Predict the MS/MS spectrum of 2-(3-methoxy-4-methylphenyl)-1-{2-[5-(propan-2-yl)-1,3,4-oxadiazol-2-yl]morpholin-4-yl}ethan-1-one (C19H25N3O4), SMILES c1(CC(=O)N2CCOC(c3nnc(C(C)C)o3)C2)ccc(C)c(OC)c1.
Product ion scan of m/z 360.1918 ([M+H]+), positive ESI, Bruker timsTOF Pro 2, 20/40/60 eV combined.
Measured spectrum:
S (over 30%): m/z 135.081 / 198.124 / 360.192
M (5 to 30%): m/z 86.061 / 105.071 / 113.072 / 120.058 / 127.087 / 169.098
W (up to 5%): m/z 72.045 / 77.040 / 103.055 / 128.083
CCS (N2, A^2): 180.8
